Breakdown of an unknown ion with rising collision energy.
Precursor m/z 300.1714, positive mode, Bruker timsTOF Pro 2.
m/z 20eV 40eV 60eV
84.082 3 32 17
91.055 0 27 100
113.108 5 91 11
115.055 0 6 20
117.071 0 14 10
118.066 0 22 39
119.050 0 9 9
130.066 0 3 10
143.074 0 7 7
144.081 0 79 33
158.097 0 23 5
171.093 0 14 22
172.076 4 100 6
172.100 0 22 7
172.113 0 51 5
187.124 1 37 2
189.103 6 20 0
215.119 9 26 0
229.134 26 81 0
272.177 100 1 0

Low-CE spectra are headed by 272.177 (C16H22N3O+); high-CE spectra are headed by 91.055 (C7H7+).
Precursor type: [M+H]+
Which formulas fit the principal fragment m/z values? 272.177 C16H22N3O+, 229.134 C14H17N2O+, 215.119 C13H15N2O+, 189.103 C11H13N2O+, 187.124 C12H15N2+, 172.100 C11H12N2+, 172.076 C11H10NO+, 171.093 C11H11N2+
What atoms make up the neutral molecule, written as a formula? C17H21N3O2
Structure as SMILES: CCC1C(=O)NCCN1Cc1cc(-c2ccc(C)cc2)no1
What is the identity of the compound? 3-ethyl-4-{[3-(4-methylphenyl)-1,2-oxazol-5-yl]methyl}piperazin-2-one
